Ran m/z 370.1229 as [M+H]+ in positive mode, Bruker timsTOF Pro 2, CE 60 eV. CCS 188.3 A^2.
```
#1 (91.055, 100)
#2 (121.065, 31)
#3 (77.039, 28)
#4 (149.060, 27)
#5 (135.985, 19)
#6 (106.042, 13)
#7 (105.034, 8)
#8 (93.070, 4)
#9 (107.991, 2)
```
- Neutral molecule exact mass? 369.1147
- What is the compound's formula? C19H19N3O3S
- For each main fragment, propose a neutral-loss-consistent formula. 149.060 C9H9O2+, 135.985 C6H2NOS+, 121.065 C8H9O+, 105.034 C7H5O+, 93.070 C7H9+, 91.055 C7H7+, 77.039 C6H5+
- Report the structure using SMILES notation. COc1cc(C(=O)N2CCN(C(=O)c3sccc3C#N)CC2)ccc1C
